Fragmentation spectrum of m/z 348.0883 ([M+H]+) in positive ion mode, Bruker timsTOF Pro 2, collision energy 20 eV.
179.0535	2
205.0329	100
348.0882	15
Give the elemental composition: C15H16F3NO3S. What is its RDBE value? 7. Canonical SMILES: O=C(NCCC(O)C(F)(F)F)c1sc2ccc(OC)cc2c1C.
